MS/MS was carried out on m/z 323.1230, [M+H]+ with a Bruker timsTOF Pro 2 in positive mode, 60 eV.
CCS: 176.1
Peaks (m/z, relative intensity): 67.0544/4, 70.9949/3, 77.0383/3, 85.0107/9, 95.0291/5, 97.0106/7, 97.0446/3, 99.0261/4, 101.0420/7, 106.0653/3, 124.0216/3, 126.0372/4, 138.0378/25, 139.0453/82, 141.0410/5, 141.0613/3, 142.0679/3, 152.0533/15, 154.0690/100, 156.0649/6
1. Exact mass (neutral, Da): 322.1151
2. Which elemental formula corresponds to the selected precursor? C16H20FN2O2S+
3. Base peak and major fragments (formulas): 154.0690 C8H12NS+; 152.0533 C8H10NS+; 139.0453 C7H9NS+; 97.0106 C5H5S+; 95.0291 C6H4F+
4. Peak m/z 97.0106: C5H5S+
5. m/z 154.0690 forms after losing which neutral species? C8H8FNO2
6. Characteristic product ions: 77.0383 = phenyl
7. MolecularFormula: C16H19FN2O2S
8. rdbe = 8
9. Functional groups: amide; benzene ring; thiazole; aryl fluoride
10. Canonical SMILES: CCc1nc(CCNC(=O)COc2ccccc2F)sc1C
